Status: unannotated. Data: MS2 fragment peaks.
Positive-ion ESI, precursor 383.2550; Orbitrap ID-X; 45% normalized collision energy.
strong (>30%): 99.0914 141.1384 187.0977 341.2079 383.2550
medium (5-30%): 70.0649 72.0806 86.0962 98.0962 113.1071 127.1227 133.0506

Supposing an [M+H]+ ion, M works out to 383.2550 - 1.0073 = 382.2477 Da.
Filtering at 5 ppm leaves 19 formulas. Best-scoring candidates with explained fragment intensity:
C21H38N2S2 +0.2 ppm, 78%
C17H35FN2O6 -0.5 ppm, 78%
C13H34N8O3S +0.7 ppm, 78%
C21H30N6O -1.0 ppm, 100%
Since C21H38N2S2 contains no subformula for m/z 187.0977, and C21H30N6O yields C10H11N4+, the latter is preferred.
With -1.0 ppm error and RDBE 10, C21H30N6O fits the fragments better than the alternatives.
Fragment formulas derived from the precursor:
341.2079 C18H25N6O+, loss of propene (C3H6)
187.0977 C10H11N4+, loss of C11H20N2O
141.1384 C8H17N2+, loss of C13H14N4O
133.0506 C6H5N4+, loss of C15H26N2O
99.0914 C5H11N2+, loss of C16H20N4O
98.0962 C6H12N+, loss of C15H19N5O
70.0649 C4H8N+, loss of C17H23N5O
Portions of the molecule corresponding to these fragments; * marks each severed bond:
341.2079 *N1CCN(CC#CCOC2CCN(c3nccnc3C#N)CC2)CC1
187.0977 *C1CCN(c2nccnc2C#N)CC1
141.1384 *CN1CCN(C(C)C)CC1
99.0914 *CN1CCN(*)CC1
Record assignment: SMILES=CC(C)N1CCN(CC#CCOC2CCN(c3nccnc3C#N)CC2)CC1; formula=C21H30N6O
